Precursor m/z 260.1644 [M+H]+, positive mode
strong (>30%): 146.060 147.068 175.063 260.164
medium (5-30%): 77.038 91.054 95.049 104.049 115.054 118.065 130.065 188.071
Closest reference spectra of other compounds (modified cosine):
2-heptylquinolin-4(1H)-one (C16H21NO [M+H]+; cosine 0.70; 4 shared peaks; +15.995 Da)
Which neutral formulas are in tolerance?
C16H21NO2 (-0.4 ppm), C11H22ClN5 (+2.9 ppm), C11H21F4NO (+4.6 ppm), C13H22FNO3 (-4.8 ppm); 6 CHNOPSFCl formulas within 5 ppm
Write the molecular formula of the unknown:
C16H21NO2
Write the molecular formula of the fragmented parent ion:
C16H22NO2+
Equivalents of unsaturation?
7
What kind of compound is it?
Organoheterocyclic compounds > Quinolines and derivatives
Key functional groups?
benzene ring, pyridine
Name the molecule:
2-HEPTYL-3-HYDROXY-4-QUINOLONE
Any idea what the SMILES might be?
CCCCCCCc1[nH]c2ccccc2c(=O)c1O
Give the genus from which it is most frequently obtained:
Pseudomonas
Instrument:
Orbitrap ID-X, MSn scans merged into one pseudo-MS2
Energy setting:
stepped or merged NCE 20/40/60
